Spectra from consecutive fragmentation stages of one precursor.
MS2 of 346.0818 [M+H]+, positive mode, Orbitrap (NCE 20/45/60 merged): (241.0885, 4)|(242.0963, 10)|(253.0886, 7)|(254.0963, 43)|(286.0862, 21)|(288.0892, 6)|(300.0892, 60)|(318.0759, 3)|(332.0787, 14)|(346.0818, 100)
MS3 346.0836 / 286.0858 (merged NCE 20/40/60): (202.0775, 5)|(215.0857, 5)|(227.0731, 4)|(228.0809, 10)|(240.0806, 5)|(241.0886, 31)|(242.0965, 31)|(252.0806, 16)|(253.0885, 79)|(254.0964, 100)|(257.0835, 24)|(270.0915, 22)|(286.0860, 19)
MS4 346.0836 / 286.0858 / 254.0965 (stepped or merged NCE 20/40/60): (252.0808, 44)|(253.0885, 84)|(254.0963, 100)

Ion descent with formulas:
C19H12N3O4+, minus N2O2 gives C19H12NO2+, minus O2 gives C19H12N+
1. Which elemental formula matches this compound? C19H11N3O4
2. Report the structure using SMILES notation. O=[N+]([O-])c1ccc2c(c1)nc(-c1ccccc1)c1cc([N+](=O)[O-])ccc12
